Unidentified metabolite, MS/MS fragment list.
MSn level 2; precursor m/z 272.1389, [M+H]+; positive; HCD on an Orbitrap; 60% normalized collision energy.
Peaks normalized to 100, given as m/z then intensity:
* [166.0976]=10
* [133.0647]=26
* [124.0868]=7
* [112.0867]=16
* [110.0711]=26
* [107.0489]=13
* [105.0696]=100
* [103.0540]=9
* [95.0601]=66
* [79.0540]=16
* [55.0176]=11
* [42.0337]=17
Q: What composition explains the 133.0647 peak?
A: C9H9O+
Q: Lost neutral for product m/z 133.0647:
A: C6H9N3O
Q: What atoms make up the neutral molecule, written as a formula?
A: C15H17N3O2
Q: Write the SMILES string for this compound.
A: c1(C)n[nH]c(C)c1NC(=O)C1COc2ccccc2C1
